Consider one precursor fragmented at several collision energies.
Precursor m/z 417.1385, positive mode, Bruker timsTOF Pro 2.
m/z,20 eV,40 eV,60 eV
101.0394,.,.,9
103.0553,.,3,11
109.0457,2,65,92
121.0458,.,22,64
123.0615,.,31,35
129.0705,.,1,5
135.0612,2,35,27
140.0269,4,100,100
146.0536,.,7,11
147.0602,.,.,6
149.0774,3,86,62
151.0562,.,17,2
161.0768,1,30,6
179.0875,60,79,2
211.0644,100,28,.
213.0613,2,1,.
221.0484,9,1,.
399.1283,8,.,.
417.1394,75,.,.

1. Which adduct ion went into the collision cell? [M+H]+
2. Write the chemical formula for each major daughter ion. 179.0875 C11H12FO+, 161.0768 C11H10F+, 151.0562 C9H8FO+, 149.0774 C10H10F+, 146.0536 C10H7F+, 135.0612 C9H8F+, 123.0615 C8H8F+, 121.0458 C8H6F+
3. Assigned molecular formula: C22H22ClFN2O3
4. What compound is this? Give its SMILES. O=C1C(NC(=O)C2(c3ccc(F)cc3)CCOCC2)CCN1c1ccccc1Cl
